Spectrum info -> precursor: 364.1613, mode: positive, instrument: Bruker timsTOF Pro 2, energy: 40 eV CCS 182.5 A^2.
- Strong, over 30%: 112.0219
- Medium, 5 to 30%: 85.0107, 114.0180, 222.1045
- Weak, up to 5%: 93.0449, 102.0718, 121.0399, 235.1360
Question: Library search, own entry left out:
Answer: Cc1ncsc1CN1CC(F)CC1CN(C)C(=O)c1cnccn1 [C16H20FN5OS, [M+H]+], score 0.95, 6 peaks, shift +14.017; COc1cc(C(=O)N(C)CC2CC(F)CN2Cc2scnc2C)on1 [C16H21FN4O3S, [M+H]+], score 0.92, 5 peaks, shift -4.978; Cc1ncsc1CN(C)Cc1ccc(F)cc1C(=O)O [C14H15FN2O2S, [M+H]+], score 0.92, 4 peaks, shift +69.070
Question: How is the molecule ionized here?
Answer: [M+H]+
Question: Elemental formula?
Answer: C17H22FN5OS
Question: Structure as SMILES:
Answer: Cc1cnc(C(=O)N(C)CC2CC(F)CN2Cc2scnc2C)cn1
